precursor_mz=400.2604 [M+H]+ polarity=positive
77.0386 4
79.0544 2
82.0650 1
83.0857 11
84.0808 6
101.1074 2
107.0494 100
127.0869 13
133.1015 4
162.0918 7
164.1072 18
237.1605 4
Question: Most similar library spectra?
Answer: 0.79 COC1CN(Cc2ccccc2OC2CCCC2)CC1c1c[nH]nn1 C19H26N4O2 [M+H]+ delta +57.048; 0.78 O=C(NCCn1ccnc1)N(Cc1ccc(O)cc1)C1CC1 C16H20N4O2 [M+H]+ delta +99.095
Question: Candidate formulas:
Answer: C18H36F3N3OS (0.0 ppm), C17H39Cl2N5O (-0.1 ppm), C16H39ClN5O2P (+0.3 ppm), C20H34FN3O4 (-0.5 ppm), C23H33N3O3 (+2.3 ppm); 45 CHNOPSFCl formulas within 10 ppm
Question: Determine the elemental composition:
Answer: C23H33N3O3
Question: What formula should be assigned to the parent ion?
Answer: C23H34N3O3+
Question: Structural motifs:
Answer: amide, phenol, urea, benzene ring, piperidine
Question: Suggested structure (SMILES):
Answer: O=C(C1CCCCC1)N1CCC(NC(=O)N(Cc2cccc(O)c2)C2CC2)CC1
Question: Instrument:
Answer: Bruker timsTOF Pro 2
Question: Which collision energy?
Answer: 40 eV
Question: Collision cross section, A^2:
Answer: 194.7
